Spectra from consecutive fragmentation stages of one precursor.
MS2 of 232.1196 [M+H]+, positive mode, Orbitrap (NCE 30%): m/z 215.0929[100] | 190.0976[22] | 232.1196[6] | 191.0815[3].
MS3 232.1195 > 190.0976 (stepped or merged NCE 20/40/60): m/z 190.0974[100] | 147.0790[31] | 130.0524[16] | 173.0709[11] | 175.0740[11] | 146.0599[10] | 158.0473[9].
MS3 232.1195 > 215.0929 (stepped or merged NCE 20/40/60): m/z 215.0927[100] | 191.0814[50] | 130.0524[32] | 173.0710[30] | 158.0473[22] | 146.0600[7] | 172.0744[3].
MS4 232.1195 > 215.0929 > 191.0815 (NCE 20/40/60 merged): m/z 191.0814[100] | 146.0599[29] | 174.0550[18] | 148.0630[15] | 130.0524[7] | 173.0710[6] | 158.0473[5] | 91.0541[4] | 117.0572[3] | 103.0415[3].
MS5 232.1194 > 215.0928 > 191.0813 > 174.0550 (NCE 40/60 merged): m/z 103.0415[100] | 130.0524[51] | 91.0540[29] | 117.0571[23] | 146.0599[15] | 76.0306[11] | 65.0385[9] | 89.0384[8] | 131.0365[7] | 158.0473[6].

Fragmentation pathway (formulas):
C11H14N5O+ -(CH2N2)-> C10H12N3O+
C11H14N5O+ -(H3N)-> C11H11N4O+
{"formula": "C11H13N5O", "smiles": "Cc1nc(N=C(N)N)nc2cc(OC)ccc12", "name": "MPO-IN-28"}
